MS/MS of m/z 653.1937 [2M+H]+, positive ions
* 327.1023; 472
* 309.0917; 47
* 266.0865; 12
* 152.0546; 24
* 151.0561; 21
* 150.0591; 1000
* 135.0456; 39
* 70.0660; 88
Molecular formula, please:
C14H18N2O5S
Annotate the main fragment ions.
150.0591 C5H12NO2S+; 135.0456 C8H7O2+; 70.0660 C4H8N+
Write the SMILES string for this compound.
CN(C(=O)NCc1cccc(C(=O)O)c1)C1CCS(=O)(=O)C1
Instrument:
Bruker timsTOF Pro 2
Energy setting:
stepped 20/40/60 eV
Collision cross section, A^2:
237.7
